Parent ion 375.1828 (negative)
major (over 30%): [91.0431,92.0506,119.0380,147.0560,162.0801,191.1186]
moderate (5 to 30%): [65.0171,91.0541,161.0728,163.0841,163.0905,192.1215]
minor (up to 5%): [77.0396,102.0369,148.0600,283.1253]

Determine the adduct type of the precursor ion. [M-H]-. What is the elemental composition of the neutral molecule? C22H24N4O2. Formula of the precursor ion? C22H23N4O2-. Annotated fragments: 191.1186 C11H15N2O-; 162.0801 C9H10N2O-; 161.0728 C9H9N2O-; 102.0369 C7H4N-; 92.0506 C6H6N-; 91.0541 C7H7-; 91.0431 C6H5N-. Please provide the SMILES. c1(C(=O)Nc2ccc(C(=O)N(CC)CC)cc2)cnn(Cc2ccccc2)c1. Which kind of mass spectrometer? Bruker timsTOF Pro 2. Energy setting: 60 eV. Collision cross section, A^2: 210.5.
